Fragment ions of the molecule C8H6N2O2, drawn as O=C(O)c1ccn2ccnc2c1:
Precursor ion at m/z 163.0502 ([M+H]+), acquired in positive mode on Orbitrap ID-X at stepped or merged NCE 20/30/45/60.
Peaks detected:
51.0227 <3>, 66.0335 <2>, 78.0335 <18>, 90.0335 <4>, 96.0441 <17>, 117.0445 <27> "C7H5N2+", 118.0524 <6> "C7H6N2+", 119.0602 <10> "C7H7N2+", 135.0550 <26> "C7H7N2O+", 163.0502 <100> "C8H7N2O2+"
